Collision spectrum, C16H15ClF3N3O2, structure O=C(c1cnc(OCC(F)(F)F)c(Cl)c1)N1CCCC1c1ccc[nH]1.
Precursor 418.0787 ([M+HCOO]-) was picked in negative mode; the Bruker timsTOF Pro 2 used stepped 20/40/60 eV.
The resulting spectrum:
strong (>30%): 372.075 [C16H14ClF3N3O2-]
medium (5-30%): 169.979 252.998
weak (<5%): 118.070 169.985 183.000 183.003 373.068
CCS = 195.1
